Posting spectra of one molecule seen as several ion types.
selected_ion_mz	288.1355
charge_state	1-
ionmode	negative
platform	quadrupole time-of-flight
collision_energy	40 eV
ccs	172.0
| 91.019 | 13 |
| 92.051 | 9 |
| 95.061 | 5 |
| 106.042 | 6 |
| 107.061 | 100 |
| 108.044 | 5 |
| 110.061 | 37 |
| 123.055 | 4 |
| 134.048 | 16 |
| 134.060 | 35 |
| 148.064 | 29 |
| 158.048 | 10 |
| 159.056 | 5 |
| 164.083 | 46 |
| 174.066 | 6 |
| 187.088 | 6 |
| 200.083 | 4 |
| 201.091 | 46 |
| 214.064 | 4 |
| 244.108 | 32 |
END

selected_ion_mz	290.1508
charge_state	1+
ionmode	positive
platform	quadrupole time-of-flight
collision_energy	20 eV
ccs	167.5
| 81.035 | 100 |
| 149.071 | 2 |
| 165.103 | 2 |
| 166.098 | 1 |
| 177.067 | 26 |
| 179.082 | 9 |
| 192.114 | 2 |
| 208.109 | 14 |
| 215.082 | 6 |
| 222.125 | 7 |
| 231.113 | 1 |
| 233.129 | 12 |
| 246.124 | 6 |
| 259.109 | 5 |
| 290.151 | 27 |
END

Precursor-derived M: 289.1428 from 288.1355 as [M-H]-, 289.1435 from 290.1508 as [M+H]+.
formula: C15H19N3O3
fragments: from the [M-H]- precursor, 244.108 C13H14N3O2-, 164.083 C8H10N3O-, 134.060 C8H8NO-, 110.061 C6H8NO-, 107.061 C6H7N2-
smiles: CC1Cc2c(C(=O)N(C)Cc3ccoc3)n[nH]c2C(C)O1
